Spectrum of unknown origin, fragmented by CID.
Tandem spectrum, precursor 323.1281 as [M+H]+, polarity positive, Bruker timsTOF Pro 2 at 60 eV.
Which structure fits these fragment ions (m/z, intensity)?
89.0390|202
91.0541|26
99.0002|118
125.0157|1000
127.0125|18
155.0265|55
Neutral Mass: 322.1197
Fragments: 155.0265 C8H8ClO+, 125.0157 C7H6Cl+, 99.0002 C5H4Cl+, 89.0390 C7H5+
Diagnostic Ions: 125.0157 = chlorobenzyl, 91.0541 = benzyl/tropylium
Formula: C15H19ClN4O2
Rdbe: 8
Groups: alcohol, methoxy, tertiary amine, benzene ring, pyrrolidine, aryl chloride
Smiles: c1cn(CC2(O)CCN(Cc3ccc(Cl)cc3OC)C2)nn1
